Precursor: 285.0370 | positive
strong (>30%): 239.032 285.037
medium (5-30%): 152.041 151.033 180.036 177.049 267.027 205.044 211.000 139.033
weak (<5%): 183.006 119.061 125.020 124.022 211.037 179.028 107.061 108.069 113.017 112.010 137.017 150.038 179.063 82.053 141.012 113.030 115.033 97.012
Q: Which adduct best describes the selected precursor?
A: [M+H]+
Q: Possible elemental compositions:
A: C11H12N2O3S2 (+2.8 ppm), C10H8N2O8 (+5.8 ppm), C10H7F2N4O2P (+7.9 ppm); 58 CHNOPSFCl formulas within 10 ppm
Q: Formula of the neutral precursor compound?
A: C11H12N2O3S2
Q: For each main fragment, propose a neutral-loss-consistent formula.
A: 267.027 C11H11N2O2S2+, 239.032 C10H11N2OS2+, 211.000 C8H7N2OS2+, 183.006 C7H7N2S2+, 180.036 C8H8N2OS+, 152.041 C7H8N2S+, 151.033 C7H7N2S+, 139.033 C6H7N2S+
Q: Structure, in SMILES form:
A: c1sc2nc(CSC(C)C(=O)O)cc(=O)n2c1C
Q: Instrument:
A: Bruker timsTOF Pro 2
Q: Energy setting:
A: stepped 20/40/60 eV
Q: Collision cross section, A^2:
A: 156.7
